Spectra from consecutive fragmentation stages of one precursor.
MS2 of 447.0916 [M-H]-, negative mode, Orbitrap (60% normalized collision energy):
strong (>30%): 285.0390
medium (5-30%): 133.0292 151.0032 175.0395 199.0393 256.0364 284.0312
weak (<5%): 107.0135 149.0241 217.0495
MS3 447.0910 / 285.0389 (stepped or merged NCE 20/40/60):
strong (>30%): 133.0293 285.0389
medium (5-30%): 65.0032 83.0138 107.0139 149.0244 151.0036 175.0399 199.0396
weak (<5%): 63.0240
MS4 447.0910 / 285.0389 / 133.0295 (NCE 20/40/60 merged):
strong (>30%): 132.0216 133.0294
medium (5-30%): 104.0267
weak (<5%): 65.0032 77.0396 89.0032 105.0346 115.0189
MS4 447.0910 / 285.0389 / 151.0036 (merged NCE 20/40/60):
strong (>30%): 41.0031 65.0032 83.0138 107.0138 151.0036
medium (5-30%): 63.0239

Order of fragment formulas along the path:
C21H19O11-, minus C6H10O5 gives C15H9O6-, minus C7H4O4 gives C8H5O2-
- Determine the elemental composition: C21H20O11
- Common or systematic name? luteolin-4'-o-glucoside
- Proposed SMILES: O=c1cc(-c2ccc(OC3OC(CO)C(O)C(O)C3O)c(O)c2)oc2cc(O)cc(O)c12
